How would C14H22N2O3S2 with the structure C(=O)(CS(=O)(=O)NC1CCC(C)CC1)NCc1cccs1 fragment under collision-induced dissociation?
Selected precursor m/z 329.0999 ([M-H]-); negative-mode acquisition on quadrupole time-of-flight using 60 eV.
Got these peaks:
strong (>30%): 63.963 [O2S-] 78.986 [CH3O2S-] 93.997 [CH4NO2S-] 175.067 [C7H13NO2S-] 190.092 [C8H16NO2S-]
medium (5-30%): 64.970 [HO2S-] 90.985 [C2H3O2S-] 148.057 [C6H12O2S-]
